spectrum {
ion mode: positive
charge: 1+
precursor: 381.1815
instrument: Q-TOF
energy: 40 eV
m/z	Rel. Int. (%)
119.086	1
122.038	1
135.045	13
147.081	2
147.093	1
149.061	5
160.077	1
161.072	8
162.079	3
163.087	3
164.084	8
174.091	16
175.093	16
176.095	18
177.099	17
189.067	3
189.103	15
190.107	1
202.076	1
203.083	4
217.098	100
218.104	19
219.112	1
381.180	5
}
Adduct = [M+H]+
Formula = C22H24N2O4
Groups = amide; lactam; benzene ring
Smiles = CN1C(=O)CCc2cc(NC(=O)COc3cccc4c3OC(C)(C)C4)ccc21
